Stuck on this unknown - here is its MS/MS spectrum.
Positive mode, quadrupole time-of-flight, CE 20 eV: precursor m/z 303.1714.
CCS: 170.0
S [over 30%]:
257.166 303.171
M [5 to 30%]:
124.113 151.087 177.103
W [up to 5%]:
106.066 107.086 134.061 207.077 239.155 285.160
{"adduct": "[M+H]+", "formula": "C17H22N2O3", "groups": "carboxylic acid; amide; pyridine; pyrrolidine", "name": "1-(4-ethylpyridine-2-carbonyl)-octahydro-1H-indole-2-carboxylic acid", "smiles": "CCc1ccnc(C(=O)N2C(C(=O)O)CC3CCCCC32)c1"}
